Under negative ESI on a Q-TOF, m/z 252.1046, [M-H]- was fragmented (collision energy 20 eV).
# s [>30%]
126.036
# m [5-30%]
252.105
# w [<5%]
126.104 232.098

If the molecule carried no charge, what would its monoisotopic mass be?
253.1114
Annotated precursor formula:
C13H15FNO3-
Fragment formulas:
126.036 C6H5FNO-
Peak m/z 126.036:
C6H5FNO-
Which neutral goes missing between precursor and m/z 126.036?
C7H10O2
Top-ranked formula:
C13H16FNO3
Substructures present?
amide; phenol; benzene ring; aryl fluoride
Proposed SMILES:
C1CC(CC(=O)Nc2c(O)cccc2F)CCO1
